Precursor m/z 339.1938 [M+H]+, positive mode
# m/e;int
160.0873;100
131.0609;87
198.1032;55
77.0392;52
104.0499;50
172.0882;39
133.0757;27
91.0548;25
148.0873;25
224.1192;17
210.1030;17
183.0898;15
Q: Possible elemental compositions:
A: C17H35ClS2 (-1.0 ppm), C18H22N6O (+3.0 ppm), C23H24F2 (+5.7 ppm), C16H32Cl2N2O (-7.8 ppm); 34 CHNOPSFCl formulas within 10 ppm
Q: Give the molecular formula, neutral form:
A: C18H22N6O
Q: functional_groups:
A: nitrile, pyridine, pyrrolidine
Q: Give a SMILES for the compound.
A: Cc1cc(C)c(C#N)c(N2CCC(C3CC3)C2c2n[nH]c(=O)n2C)n1
Q: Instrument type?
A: Bruker timsTOF Pro 2
Q: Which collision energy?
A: 60 eV
Q: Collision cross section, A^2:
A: 182.1
